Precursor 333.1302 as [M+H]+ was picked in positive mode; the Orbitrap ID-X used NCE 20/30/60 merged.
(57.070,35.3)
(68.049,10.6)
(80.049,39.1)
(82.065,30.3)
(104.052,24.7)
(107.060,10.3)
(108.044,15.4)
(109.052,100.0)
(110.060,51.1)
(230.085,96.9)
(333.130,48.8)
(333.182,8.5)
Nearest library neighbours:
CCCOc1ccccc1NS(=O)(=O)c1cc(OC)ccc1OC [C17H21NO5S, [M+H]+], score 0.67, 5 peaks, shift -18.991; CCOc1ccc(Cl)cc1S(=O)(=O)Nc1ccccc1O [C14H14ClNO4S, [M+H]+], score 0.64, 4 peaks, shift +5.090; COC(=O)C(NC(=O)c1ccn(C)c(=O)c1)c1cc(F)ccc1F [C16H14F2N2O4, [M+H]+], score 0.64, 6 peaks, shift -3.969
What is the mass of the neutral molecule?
332.1228
Which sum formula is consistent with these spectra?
C14H24N2O3S2
SMILES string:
CC(C)CS(=O)(=O)NCC(c1ccoc1)N1CCSCC1
